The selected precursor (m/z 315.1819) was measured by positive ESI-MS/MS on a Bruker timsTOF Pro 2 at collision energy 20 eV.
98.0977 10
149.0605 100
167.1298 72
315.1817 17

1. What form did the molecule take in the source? [M+H]+
2. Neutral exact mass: 314.1743
3. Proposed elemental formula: C17H22N4O2
4. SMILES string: CCc1ccc(C(=O)N2CCC(Cn3cncn3)CC2)c(O)c1
